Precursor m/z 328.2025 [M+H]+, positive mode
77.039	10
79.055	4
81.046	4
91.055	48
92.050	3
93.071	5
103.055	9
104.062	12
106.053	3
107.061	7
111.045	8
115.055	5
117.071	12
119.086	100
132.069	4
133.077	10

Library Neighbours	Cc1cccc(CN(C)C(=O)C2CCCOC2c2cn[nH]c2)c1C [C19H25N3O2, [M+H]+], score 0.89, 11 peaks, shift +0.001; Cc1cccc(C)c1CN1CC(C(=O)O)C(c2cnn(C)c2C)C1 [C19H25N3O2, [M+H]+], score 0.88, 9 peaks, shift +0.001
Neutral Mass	327.1947
Formula	C19H25N3O2
Fragments	119.086 C9H11+; 117.071 C9H9+; 91.055 C7H7+
Smiles	Cc1ccc(CN(C)C(=O)C2CCCOC2c2ncc[nH]2)cc1C
Instrument	Bruker timsTOF Pro 2
Collision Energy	60 eV
Ccs	177.7
